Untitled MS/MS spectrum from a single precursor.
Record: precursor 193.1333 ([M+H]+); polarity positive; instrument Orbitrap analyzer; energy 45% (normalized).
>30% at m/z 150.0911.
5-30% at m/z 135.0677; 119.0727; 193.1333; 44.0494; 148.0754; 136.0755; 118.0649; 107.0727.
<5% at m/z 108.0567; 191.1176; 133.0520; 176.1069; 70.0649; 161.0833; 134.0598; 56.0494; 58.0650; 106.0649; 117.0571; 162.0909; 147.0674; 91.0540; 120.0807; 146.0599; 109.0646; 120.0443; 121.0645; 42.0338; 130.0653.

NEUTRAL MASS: 192.1263
FORMULA: C11H16N2O
SMILES: COc1cccc(N2CCNCC2)c1
NAME: 1-(3-Methoxyphenyl)piperazine
